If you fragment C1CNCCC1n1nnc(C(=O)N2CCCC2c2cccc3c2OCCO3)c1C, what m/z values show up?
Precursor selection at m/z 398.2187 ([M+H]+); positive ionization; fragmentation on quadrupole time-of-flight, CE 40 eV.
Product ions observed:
82.065;33 C5H8N+
84.081;100 C5H10N+
136.076;17 C8H10NO+
149.059;10 C9H9O2+
179.092;14 C8H11N4O+
187.076;10 C12H11O2+
189.092;71 C12H13O2+
190.090;31
204.102;11 C12H14NO2+
218.082;30 C12H12NO3+
269.128;14
272.128;19
CCS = 197.1
